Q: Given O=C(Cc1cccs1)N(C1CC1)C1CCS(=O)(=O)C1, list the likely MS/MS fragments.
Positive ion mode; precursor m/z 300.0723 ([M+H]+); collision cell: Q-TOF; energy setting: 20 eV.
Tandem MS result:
HIGH (>30%): [97.0109 [C5H5S+] / 176.0747 [C7H14NO2S+]]
MID (5-30%): [99.0064]
LOW (<5%): [125.0062 [C6H5OS+] / 300.0722 [C13H18NO3S2+]]
